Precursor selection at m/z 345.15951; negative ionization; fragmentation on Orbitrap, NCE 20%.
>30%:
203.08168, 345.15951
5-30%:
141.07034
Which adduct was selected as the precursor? [M-H]-
Uncharged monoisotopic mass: 346.1681
Neutral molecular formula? C22H22N2O2
What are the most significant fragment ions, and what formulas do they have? 203.08168 C11H11N2O2-; 141.07034 C11H9-
Output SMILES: CC(C)C(=O)Nc1cccc(NC(=O)Cc2cccc3ccccc23)c1
